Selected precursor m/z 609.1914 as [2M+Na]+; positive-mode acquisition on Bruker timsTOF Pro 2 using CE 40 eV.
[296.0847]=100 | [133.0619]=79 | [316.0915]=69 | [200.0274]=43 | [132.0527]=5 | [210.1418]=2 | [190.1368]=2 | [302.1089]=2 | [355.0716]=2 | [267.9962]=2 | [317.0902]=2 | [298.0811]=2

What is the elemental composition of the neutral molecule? C11H17F2N3O2S
Ion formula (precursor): C22H34F4N6NaO4S2+
Annotate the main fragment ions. 132.0527 C5H7N3Na+
Compound: 1-(2,2-difluoro-3,3-dimethylcyclopropyl)-N-methyl-N-(1-methyl-1H-pyrazol-3-yl)methanesulfonamide
What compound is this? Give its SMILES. C1(F)(F)C(CS(=O)(=O)N(C)c2ccn(C)n2)C1(C)C
